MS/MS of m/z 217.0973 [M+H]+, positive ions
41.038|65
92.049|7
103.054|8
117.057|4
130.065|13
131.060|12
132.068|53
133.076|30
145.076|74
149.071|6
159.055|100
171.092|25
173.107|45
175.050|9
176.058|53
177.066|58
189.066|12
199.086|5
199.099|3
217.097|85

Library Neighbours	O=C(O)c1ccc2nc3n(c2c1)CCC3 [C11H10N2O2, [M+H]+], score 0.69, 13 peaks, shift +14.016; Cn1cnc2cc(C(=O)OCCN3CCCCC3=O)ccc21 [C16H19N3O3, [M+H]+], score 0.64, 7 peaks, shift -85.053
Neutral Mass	216.0899
Candidate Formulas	C12H12N2O2 (+0.7 ppm), C9H16ClF3 (+3.5 ppm), C7H15F3N2S (-3.6 ppm), C9H13FN2O3 (-4.6 ppm); 5 CHNOPSFCl formulas within 5 ppm
Formula	C12H12N2O2
Rdbe	8
Smiles	OC(=O)c1ccc2c(c1)nc(C)n2C1CC1
Instrument	Orbitrap ID-X
Collision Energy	NCE 45%
